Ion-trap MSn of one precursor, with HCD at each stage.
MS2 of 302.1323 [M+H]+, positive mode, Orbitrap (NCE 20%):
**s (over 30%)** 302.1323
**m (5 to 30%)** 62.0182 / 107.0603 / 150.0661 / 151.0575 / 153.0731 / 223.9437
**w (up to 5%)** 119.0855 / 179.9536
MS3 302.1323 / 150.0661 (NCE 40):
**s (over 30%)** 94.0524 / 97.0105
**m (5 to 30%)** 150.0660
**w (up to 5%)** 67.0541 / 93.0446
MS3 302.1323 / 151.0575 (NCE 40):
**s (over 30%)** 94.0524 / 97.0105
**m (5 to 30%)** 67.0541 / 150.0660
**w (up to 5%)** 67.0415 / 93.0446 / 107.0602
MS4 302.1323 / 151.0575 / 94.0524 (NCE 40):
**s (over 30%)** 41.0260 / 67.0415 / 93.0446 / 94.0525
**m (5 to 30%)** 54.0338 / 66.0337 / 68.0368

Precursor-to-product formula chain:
C16H20N3OS+, minus C9H12S gives C7H8N3O+
C16H20N3OS+, minus C7H9N3O gives C9H11S+
Question: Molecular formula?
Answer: C16H19N3OS
Question: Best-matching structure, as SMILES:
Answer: O=C(NCCc1cncnc1)C1(c2cccs2)CCCC1
